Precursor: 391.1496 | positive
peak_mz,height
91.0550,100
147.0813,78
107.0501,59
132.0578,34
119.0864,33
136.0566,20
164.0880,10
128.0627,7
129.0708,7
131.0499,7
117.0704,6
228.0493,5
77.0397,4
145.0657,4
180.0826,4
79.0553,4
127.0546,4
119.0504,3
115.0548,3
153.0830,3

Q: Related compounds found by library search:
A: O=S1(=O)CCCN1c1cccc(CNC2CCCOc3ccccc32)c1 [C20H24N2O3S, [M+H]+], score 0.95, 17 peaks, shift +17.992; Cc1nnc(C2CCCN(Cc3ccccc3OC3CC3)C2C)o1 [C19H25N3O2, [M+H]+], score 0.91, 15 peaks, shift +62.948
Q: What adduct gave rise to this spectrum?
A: [M+H]+
Q: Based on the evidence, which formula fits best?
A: C20H23FN2O3S
Q: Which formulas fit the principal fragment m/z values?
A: 228.0493 C10H11FNO2S+, 164.0880 C10H11FN+, 153.0830 C8H10FN2+, 136.0566 C8H7FN+, 127.0546 C10H7+, 117.0704 C9H9+
Q: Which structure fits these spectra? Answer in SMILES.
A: C1CN(c2ccc(CNC3CCCOc4ccccc43)cc2F)S(=O)(=O)C1
Q: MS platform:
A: Bruker timsTOF Pro 2
Q: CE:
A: 60 eV
Q: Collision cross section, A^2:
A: 193.9
